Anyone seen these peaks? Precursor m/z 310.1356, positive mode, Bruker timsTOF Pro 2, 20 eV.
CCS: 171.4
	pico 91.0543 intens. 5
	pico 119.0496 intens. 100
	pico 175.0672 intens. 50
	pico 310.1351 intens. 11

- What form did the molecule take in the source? [M+H]+
- Neutral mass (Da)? 309.1277
- Formulas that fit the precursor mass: C9H19N5O7 (-0.4 ppm), C18H16FN3O (+1.9 ppm), C8H17F2N9S (-4.0 ppm), C13H22F2NO3P (-7.2 ppm); 33 CHNOPSFCl formulas within 10 ppm
- What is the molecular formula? C18H16FN3O
- PRECURSOR_FORMULA: C18H17FN3O+
- Peak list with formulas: 175.0672 C10H8FN2+, 119.0496 C8H7O+, 91.0543 C7H7+
- Which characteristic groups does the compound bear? amide, benzene ring, pyrazole, aryl fluoride
- Molecular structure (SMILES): c1cccc(F)c1-n1ccc(CNC(=O)c2ccccc2C)n1
